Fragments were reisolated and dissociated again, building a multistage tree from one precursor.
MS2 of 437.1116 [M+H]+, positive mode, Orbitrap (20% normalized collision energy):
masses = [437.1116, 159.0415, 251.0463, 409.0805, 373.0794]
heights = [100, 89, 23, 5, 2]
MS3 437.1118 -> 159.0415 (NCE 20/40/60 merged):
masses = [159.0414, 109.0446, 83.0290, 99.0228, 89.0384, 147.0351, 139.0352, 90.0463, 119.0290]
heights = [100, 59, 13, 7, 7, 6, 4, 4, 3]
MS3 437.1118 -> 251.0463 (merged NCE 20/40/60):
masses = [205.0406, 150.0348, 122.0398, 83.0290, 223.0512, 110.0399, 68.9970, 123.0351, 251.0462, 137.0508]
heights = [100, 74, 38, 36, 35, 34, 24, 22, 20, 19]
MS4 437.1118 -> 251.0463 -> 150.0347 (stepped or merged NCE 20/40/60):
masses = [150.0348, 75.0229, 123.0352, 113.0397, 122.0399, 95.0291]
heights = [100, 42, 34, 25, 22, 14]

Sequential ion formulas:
C21H17F4N2O4+ -(C13H11FN2O4)-> C8H6F3+
C21H17F4N2O4+ -(C10H9F3)-> C11H8FN2O4+
What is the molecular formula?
C21H16F4N2O4
SMILES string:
C(C)OC(=O)c1nn(-c2ccc(F)cc2)c(=O)cc1OCc1cccc(C(F)(F)F)c1
